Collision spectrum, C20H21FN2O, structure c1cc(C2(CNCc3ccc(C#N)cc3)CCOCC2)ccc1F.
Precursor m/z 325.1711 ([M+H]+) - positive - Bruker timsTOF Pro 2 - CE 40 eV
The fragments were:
109.0457 999 C7H6F+
147.0614 407 C10H8F+
116.0504 132
149.0770 128 C10H10F+
160.0689 91 C11H9F+
135.0615 51 C9H8F+
146.0534 49 C10H7F+
175.0926 44 C12H12F+
133.0457 42 C9H6F+
163.0925 40 C11H12F+
127.0553 38
123.0614 32 C8H8F+
133.0773 31
83.0303 27
134.0523 22 C9H7F+
